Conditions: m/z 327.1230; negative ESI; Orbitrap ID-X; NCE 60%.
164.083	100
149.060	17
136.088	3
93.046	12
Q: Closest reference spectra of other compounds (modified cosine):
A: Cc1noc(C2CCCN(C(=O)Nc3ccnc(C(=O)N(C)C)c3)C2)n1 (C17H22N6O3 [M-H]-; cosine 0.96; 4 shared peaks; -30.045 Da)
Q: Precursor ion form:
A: [M+Cl]-
Q: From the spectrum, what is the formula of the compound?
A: C14H20N4O3
Q: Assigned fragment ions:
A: 164.083 C8H10N3O-, 136.088 C7H10N3-, 93.046 C5H5N2-
Q: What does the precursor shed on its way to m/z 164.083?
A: C6H10ClNO2
Q: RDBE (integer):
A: 7
Q: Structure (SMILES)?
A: CN(C)C(=O)c1cc(NC(=O)NC2(C)CCOC2)ccn1
